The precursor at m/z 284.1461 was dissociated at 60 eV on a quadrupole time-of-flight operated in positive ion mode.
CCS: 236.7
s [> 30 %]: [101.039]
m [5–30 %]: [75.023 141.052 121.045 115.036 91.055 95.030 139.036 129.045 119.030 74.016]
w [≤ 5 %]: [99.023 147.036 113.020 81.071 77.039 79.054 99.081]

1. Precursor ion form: [M+H]+
2. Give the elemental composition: C15H19F2NO2
3. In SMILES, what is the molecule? CC1CC(C)C(C(=O)NC(C)c2ccc(F)c(F)c2)O1
